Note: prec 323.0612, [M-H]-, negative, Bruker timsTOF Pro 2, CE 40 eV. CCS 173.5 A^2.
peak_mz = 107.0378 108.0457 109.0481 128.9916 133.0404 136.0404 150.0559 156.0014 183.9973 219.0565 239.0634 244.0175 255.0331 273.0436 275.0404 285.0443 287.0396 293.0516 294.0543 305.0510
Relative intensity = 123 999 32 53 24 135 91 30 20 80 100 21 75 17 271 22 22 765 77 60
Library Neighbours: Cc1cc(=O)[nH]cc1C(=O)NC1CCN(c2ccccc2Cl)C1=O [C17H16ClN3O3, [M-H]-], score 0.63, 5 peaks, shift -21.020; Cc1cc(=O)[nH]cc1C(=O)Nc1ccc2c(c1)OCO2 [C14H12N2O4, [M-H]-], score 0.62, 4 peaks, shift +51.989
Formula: C15H14ClFN2O3
Precursor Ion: C15H13ClFN2O3-
Fragments: 305.0510 C15H11ClFN2O2-, 293.0516 C14H11ClFN2O2-, 275.0404 C14H9ClFN2O-, 255.0331 C14H8ClN2O-, 239.0634 C14H8FN2O-, 150.0559 C8H8NO2-, 136.0404 C7H6NO2-, 108.0457 C6H6NO-
Smiles: Cc1cc(=O)c(C(=O)NC(CO)c2ccc(Cl)c(F)c2)c[nH]1
